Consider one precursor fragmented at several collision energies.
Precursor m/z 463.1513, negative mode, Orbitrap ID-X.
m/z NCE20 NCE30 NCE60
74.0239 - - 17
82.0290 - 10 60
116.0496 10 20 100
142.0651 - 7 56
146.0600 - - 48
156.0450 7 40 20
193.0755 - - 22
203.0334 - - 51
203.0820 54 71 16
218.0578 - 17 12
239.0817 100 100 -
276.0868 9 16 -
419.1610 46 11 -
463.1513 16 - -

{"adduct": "[M-H]-", "fragments": "419.1610 C24H23N2O5-, 276.0868 C14H14NO5-, 218.0578 C12H10O4-, 203.0820 C11H11N2O2-, 203.0334 C11H7O4-, 142.0651 C10H8N-, 116.0496 C8H6N-, 82.0290 C4H4NO-", "formula": "C25H24N2O7", "smiles": "COc1cc(OC)c2c(C)c(CC(=O)NC(Cc3c[nH]c4ccccc34)C(=O)O)c(=O)oc2c1", "name": "EiM07-20344"}
